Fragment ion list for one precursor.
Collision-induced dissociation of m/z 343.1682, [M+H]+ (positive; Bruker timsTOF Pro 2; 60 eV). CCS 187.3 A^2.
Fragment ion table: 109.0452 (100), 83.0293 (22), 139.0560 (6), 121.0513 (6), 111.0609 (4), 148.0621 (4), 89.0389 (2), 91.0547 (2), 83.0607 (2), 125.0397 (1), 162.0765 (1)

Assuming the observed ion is [M+H]+, M is 343.1682 - 1.0073 = 342.1609 Da.
formula_candidates=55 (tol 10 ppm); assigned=C17H19FN6O; error=+1.4 ppm; rdbe=11
MS2 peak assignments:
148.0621 C6H6N5+, loss of C11H14FNO
139.0560 C8H8FO+, loss of C9H12N6
121.0513 C5H5N4+, loss of C12H15FN2O
111.0609 C7H8F+, loss of C10H12N6O
109.0452 C7H6F+, loss of C10H14N6O; fluorobenzyl
83.0293 C5H4F+, loss of C12H16N6O
Assign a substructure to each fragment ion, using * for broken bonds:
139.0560 *Cc1cc(F)ccc1OC
121.0513 *c1ccc2nncn2n1
111.0609 *Cc1cc(F)ccc1*
109.0452 *Cc1cc(F)ccc1*
Conclusion: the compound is C(c1cc(F)ccc1OC)N1CCN(c2ccc3nncn3n2)CC1, formula C17H19FN6O.
